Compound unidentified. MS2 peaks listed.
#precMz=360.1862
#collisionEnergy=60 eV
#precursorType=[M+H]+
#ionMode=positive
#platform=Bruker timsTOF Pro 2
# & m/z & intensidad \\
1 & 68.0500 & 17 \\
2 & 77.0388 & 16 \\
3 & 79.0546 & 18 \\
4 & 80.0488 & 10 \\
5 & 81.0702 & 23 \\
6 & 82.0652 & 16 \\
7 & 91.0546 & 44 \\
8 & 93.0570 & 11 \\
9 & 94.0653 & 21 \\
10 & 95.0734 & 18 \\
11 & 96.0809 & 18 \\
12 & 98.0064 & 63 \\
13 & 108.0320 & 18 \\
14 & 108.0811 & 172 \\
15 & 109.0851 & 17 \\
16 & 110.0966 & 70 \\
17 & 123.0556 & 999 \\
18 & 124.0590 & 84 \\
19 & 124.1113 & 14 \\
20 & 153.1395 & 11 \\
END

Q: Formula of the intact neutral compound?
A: C18H25N5OS
Q: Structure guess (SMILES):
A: CCc1cc(C(=O)N2CCC3(CC2)CC3N(C)Cc2nccs2)[nH]n1
